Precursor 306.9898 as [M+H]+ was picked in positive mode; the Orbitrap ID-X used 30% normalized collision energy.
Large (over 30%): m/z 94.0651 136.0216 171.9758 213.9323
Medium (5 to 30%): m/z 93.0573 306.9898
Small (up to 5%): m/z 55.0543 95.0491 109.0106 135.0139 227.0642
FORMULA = C13H11BrN2S
FRAGMENTS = 213.9323 C7H5BrNS+; 171.9758 C6H7BrN+; 136.0216 C7H6NS+; 135.0139 C7H5NS+; 94.0651 C6H8N+; 93.0573 C6H7N+
RDBE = 9
GROUPS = aniline nitrogen, benzene ring, aryl bromide
SMILES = S=C(Nc1ccccc1)Nc1ccccc1Br
